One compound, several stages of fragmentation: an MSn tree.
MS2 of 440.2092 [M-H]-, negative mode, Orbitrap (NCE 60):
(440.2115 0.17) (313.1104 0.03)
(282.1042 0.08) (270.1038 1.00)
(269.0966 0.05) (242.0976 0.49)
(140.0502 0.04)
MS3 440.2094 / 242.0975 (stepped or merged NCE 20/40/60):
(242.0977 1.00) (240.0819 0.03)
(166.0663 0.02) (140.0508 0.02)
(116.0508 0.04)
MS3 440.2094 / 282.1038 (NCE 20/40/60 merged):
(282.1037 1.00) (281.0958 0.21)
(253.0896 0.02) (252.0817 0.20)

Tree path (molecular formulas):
C26H26N5O2-, minus C7H14N2O2 gives C19H12N3-
Provide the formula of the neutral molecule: C26H27N5O2
Connectivity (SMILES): c1ccc(-c2cc(C(=O)NCCCN3CCOCC3)c3c(-c4ccccc4)[nH]nc3n2)cc1
Common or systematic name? N-[3-(MORPHOLIN-4-YL)PROPYL]-3,6-DIPHENYL-2H-PYRAZOLO[3,4-B]PYRIDINE-4-CARBOXAMIDE
